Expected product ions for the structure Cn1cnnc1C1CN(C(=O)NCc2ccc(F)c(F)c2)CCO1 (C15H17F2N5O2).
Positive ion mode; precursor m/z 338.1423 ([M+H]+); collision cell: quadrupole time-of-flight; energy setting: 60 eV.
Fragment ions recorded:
intense: 127.036 [C7H5F2+]	84.056 [C3H6N3+]	98.072 [C4H8N3+]
moderate: 96.056	86.061 [C4H8NO+]	97.064	101.021	126.067	195.088 [C8H11N4O2+]	110.072	69.045 [C3H5N2+]	72.045 [C3H6NO+]	107.029 [C7H4F+]	114.067 [C4H8N3O+]
faint: 70.029 [C3H4NO+]	83.024 [C3H3N2O+]
Collision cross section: 172.1
